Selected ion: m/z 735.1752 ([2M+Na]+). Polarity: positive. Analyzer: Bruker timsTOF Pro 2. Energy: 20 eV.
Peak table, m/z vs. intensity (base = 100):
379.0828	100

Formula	C19H17ClN2O3
Precursor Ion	C38H34Cl2N4NaO6+
Rdbe	12
